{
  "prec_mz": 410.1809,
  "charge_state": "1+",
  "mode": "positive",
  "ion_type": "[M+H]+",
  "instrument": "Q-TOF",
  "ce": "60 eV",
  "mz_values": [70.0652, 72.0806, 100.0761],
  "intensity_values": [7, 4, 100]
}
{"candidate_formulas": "C19H22F3N5O2 (+2.6 ppm), C18H32FNO4S2 (-5.0 ppm), C14H25F2N7O3S (+7.0 ppm); 111 CHNOPSFCl formulas within 10 ppm", "formula": "C19H22F3N5O2", "precursor_ion": "C19H23F3N5O2+", "fragments": "100.0761 C5H10NO+; 72.0806 C4H10N+; 70.0652 C4H8N+", "smiles": "O=C(CN1CCOCC1)N1CCN(c2nc(C(F)(F)F)nc3ccccc23)CC1", "name": "2-(morpholin-4-yl)-1-{4-[2-(trifluoromethyl)quinazolin-4-yl]piperazin-1-yl}ethan-1-one"}
